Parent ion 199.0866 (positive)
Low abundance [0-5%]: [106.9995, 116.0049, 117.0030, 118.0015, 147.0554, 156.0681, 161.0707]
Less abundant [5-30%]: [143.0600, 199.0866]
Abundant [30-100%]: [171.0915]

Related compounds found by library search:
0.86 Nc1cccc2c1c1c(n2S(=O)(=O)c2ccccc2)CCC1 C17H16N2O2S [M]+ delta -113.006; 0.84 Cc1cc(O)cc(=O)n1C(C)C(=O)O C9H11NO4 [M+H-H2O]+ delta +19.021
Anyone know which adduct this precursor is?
[M+H-H2O]+
What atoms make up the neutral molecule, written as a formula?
C12H12N2O2
Assigned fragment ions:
171.0915 C11H11N2+; 143.0600 C9H7N2+
Tentative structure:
c12ccccc1nc(CC(C)C(=O)O)cn2
MS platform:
Orbitrap ID-X
Collision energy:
NCE 30
